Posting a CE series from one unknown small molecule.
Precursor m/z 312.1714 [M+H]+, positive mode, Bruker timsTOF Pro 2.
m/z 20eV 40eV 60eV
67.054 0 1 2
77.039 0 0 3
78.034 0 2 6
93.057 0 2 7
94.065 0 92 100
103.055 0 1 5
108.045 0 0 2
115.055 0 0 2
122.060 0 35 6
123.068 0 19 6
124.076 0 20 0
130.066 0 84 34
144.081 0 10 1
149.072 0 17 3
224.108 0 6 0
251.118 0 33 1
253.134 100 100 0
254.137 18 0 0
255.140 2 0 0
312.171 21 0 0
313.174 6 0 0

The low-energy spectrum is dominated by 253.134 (C16H17N2O+), the high-energy spectrum by 94.065 (C6H8N+).
1. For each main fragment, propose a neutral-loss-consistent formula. 253.134 C16H17N2O+, 251.118 C16H15N2O+, 149.072 C8H9N2O+, 130.066 C9H8N+, 124.076 C7H10NO+, 123.068 C7H9NO+, 122.060 C7H8NO+, 94.065 C6H8N+
2. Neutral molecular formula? C18H21N3O2
3. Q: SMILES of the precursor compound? C1(C(=O)NC)Cc2ccccc2CN1Cc1ccn(C)c(=O)c1
4. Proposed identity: N-methyl-2-[(1-methyl-2-oxo-1,2-dihydropyridin-4-yl)methyl]-1,2,3,4-tetrahydroisoquinoline-3-carboxamide
